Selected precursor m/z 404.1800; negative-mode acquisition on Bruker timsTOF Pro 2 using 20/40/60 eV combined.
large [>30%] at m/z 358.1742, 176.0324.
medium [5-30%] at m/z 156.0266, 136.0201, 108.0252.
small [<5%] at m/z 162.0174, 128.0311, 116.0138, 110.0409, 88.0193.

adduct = [M+HCOO]-
candidate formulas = C22H27ClFN (+0.5 ppm), C17H24F3N3O2 (-0.7 ppm), C12H25ClF3N7 (+1.6 ppm); 46 CHNOPSFCl formulas within 10 ppm
formula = C17H24F3N3O2
smiles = CC(C)N1CCCC(CNC(=O)Cn2cccc(C(F)(F)F)c2=O)C1
name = 2-[2-oxo-3-(trifluoromethyl)-1,2-dihydropyridin-1-yl]-N-{[1-(propan-2-yl)piperidin-3-yl]methyl}acetamide
